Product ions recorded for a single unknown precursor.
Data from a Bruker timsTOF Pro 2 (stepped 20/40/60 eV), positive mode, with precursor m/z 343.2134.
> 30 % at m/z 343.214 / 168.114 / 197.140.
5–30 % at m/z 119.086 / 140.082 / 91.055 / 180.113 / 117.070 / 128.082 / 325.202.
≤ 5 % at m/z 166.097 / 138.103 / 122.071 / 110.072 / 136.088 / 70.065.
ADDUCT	[M+H]+
NEUTRAL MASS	342.2056
PRECURSOR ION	C19H27N4O2+
FORMULA	C19H26N4O2
RDBE	9
SMILES	CCc1ccccc1CC(=O)N1CCCC(c2nnc(CO)n2C)C1
